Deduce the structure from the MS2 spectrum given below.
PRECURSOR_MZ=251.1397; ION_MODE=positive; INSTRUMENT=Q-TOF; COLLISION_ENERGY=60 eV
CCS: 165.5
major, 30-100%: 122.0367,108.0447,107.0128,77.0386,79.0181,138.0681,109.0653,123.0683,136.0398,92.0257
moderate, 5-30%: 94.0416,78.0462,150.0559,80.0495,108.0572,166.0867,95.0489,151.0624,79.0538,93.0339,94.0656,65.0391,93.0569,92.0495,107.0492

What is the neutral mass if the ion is [M+H]+? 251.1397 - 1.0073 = 250.1324 Da.
Searched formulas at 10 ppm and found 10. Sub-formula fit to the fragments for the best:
C13H18N2O3 +2.7 ppm, 100%
C11H20F2N2S +3.6 ppm, 11%
C8H19ClN6O +6.1 ppm, 51%
C7H19N6O2P +6.8 ppm, 56%
C11H15FN6 -7.2 ppm, 31%
C13H18N2O3 is favoured by the fragmentation data (+2.7 ppm; RDBE 6).
Going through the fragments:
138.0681 C8H10O2+, loss of C5H9N2O
122.0367 C7H6O2+, loss of C6H13N2O
108.0447 C6H6NO+, loss of C7H13NO2
79.0181 C5H3O+, loss of C8H16N2O2
77.0386 C6H5+, loss of C7H14N2O3; phenyl
Substructure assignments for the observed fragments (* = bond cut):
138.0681 *c1cc(OC)cc(OC)c1
Spectrum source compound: C1CC(NC)C(=O)N1c1cc(OC)cc(OC)c1, C13H18N2O3.
